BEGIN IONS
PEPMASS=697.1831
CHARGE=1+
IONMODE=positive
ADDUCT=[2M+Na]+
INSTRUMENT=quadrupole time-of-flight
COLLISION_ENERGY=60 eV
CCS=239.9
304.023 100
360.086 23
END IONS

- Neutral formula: C14H18F3NO3S
